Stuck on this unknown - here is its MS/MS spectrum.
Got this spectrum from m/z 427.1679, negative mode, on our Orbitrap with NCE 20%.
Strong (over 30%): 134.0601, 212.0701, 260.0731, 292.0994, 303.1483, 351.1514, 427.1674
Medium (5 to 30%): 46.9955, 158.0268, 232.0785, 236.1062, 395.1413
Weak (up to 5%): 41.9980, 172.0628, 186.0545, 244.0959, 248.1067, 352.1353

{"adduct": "[M-H]-", "formula": "C23H28N2O4S", "smiles": "COC(=O)C(CCSC)NC(=O)C(Cc1ccccc1)NC(=O)c1ccc(C)cc1"}
